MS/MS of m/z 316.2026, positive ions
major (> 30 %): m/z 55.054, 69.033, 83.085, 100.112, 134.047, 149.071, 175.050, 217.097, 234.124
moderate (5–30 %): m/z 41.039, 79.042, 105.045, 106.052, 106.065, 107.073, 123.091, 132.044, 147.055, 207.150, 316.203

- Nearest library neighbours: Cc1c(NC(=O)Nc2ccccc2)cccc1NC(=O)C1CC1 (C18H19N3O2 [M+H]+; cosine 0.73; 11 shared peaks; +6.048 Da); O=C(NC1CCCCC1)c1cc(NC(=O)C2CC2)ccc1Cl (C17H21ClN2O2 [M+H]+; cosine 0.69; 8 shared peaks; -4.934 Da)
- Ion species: [M+H]+
- Formula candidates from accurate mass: C15H26FN3O3 (-1.6 ppm), C18H25N3O2 (+2.1 ppm), C16H30NO3P (-3.2 ppm); 12 CHNOPSFCl formulas within 5 ppm
- MolecularFormula: C18H25N3O2
- Which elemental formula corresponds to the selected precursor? C18H26N3O2+
- Output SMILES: Cc1ccc(NC(=O)NC2CCCCC2)cc1NC(=O)C1CC1
- Record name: N-(5-{[(cyclohexylamino)carbonyl]amino}-2-methylphenyl)cyclopropanecarboxamide
- MS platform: Orbitrap ID-X, MSn scans merged into one pseudo-MS2
- Which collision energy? NCE 20/30/40/60 merged
